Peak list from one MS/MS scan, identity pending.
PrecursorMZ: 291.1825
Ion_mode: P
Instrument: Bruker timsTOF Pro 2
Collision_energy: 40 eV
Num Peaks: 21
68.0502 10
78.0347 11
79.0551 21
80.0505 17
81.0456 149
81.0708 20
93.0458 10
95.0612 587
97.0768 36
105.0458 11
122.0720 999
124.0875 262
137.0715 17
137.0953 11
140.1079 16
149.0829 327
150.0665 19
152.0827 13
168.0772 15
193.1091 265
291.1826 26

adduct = [M+H]+
neutral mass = 290.1743
formula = C15H22N4O2
smiles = CNc1nc(C)cc(C(=O)N2CCOC3CCCCC32)n1
